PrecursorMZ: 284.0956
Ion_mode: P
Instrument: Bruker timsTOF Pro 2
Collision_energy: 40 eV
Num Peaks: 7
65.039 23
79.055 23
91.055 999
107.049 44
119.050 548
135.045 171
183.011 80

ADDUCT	[M+H]+
FORMULA	C13H17NO4S
SMILES	CCOC1CN(S(=O)(=O)c2cccc3c2OCC3)C1
